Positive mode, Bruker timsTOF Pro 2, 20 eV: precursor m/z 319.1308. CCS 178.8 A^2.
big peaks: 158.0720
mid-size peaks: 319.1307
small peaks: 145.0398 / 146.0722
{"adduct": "[M+H]+", "candidate_formulas": "C17H14N6O (+1.9 ppm), C16H18F4O2 (-2.4 ppm), C11H21F3N2O3S (+3.2 ppm), C16H18N2O5 (+6.1 ppm); 55 CHNOPSFCl formulas within 10 ppm", "formula": "C17H14N6O", "precursor_ion": "C17H15N6O+", "fragments": "158.0720 C9H8N3+, 146.0722 C8H8N3+", "smiles": "O=C(NCc1ccc(-n2cccn2)nc1)c1n[nH]c2ccccc12"}
